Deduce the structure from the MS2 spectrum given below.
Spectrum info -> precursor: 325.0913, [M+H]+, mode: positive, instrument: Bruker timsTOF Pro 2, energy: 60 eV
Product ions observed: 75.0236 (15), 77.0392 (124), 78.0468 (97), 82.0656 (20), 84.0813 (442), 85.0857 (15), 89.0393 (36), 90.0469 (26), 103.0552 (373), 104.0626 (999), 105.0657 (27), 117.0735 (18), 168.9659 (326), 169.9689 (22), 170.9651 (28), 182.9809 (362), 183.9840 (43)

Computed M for [M+H]+: 325.0913 - 1.0073 = 324.0840
Elemental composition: C15H21BrN2O, +0.9 ppm, RDBE 6.
Peak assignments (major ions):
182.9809 C8H8Br+, loss of C7H14N2O
168.9659 C7H6Br+, loss of C8H16N2O
104.0626 C8H8+, loss of C7H14BrN2O
103.0552 C8H7+, loss of C7H15BrN2O
84.0813 C5H10N+, loss of C10H12BrNO
Substructure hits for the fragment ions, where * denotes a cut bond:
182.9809 *C(C)c1ccccc1Br
168.9659 *C(*)c1ccccc1Br
104.0626 *c1ccccc1C(*)C
103.0552 *c1ccccc1C(*)C
Pretty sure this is CC(CC(=O)N1CCCC1CN)c1ccccc1Br - formula checks out as C15H21BrN2O.
